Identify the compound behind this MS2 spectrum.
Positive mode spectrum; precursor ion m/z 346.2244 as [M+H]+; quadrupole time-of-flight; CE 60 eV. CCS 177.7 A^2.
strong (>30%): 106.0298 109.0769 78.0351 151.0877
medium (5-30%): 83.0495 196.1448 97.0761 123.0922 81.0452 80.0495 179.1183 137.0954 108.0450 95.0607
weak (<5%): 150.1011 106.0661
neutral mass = 345.2165
precursor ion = C18H28N5O2+
fragments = 151.0877 C8H11N2O+; 109.0769 C6H9N2+; 106.0298 C6H4NO+; 83.0495 C5H7O+; 78.0351 C5H4N+
formula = C18H27N5O2
rdbe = 8
groups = amide; secondary amine; pyrazole
smiles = CCn1cc(C2OCCCC2NCc2ccc(C(=O)N(C)C)[nH]2)cn1
name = 5-({[(2R,3S)-2-(1-ethyl-1H-pyrazol-4-yl)oxan-3-yl]amino}methyl)-N,N-dimethyl-1H-pyrrole-2-carboxamide
